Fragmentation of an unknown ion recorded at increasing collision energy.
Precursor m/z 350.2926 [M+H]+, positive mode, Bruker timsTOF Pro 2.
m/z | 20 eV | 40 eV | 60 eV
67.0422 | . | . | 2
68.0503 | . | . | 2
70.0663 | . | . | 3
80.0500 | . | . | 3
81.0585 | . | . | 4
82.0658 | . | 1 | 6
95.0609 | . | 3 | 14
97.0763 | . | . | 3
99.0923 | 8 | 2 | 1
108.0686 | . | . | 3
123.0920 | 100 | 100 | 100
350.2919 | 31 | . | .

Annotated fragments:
123.0920 C7H11N2+, 95.0609 C5H7N2+
Which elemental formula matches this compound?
C19H35N5O
Canonical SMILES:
CCc1nn(C)cc1CN1CCN(CC2CN(C(C)C)CCO2)CC1
